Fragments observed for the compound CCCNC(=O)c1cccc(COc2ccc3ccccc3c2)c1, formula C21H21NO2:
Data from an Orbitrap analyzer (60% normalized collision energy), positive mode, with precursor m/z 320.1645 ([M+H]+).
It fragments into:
43.054 [3] <C3H7+>
65.038 [2]
90.046 [5] <C7H6+>
91.054 [65] <C7H7+>
92.062 [11] <C7H8+>
118.041 [14] <C8H6O+>
119.049 [100] <C8H7O+>
134.060 [3] <C8H8NO+>
135.068 [3] <C8H9NO+>
177.115 [11] <C11H15NO+>
